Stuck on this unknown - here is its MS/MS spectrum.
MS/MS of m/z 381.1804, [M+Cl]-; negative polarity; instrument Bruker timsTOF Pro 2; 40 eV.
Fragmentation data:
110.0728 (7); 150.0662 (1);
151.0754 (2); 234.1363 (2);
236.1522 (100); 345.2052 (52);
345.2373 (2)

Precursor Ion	C17H26ClN6O2-
Neutral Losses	ClH (hydrogen chloride) to 345.2052
Formula	C17H26N6O2
Rdbe	8
Smiles	Cc1cc(NC(=O)CN2CCN(Cc3c(C)noc3C)CC2)n(C)n1
